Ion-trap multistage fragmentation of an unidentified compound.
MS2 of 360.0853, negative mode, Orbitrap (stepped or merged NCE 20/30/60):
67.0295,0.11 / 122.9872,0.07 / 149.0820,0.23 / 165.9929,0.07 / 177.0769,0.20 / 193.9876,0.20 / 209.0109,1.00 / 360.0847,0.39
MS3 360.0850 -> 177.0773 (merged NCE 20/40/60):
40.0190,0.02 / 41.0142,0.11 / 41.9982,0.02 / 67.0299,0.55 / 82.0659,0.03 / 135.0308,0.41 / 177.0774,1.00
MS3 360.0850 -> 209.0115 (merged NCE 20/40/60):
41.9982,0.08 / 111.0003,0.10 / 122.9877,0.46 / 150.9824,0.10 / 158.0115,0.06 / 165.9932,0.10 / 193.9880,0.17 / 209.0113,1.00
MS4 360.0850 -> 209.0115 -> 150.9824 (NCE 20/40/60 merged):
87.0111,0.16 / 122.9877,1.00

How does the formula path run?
C16H15ClN5O3- -(C8H6ClNO2)-> C8H9N4O-
Q: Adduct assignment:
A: [M-H]-
Q: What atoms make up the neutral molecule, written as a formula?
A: C16H16ClN5O3
Q: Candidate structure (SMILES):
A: COc1ccc(Cl)cc1C(=O)Nc1nnc(-c2ccnn2C(C)C)o1
